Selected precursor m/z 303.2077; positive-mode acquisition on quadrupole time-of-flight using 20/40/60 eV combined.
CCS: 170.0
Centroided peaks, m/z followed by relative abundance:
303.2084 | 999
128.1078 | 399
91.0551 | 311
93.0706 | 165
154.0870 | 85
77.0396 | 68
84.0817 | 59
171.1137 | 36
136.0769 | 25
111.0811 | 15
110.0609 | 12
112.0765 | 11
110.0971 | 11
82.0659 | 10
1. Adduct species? [M+H]+
2. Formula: C18H26N2O2
3. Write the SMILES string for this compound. CCC(Cc1ccccc1)NC(=O)N1C2CCC1CC(O)C2
